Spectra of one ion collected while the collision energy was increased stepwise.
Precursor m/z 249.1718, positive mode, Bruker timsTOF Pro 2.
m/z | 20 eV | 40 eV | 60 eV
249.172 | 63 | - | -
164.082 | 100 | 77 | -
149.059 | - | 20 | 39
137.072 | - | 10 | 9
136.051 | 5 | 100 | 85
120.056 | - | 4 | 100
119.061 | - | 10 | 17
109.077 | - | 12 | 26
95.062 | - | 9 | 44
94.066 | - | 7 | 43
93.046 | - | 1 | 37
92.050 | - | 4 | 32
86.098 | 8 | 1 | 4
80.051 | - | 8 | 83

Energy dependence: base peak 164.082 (C8H10N3O+) at low CE -> 120.056 (C6H6N3+) at high CE.
1. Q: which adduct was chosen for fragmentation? [M+H]+
2. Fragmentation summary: 164.082 C8H10N3O+; 149.059 C7H7N3O+; 136.051 C6H6N3O+; 120.056 C6H6N3+; 119.061 C7H7N2+; 109.077 C6H9N2+; 95.062 C5H7N2+; 94.066 C6H8N+
3. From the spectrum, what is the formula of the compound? C13H20N4O
4. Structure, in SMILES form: C(=O)(Nc1cn(C)nc1C1CC1)NC1CC1(C)C
